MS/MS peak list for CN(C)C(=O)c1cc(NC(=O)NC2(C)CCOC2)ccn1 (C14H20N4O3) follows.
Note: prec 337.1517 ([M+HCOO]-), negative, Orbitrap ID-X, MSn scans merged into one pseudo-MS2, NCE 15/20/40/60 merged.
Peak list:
- above 30% of base peak: 164.0827 / 291.1459
- 5-30%: 65.0145 / 92.0381 / 93.0459 / 149.0596
- below 5%: 91.0302 / 136.0882
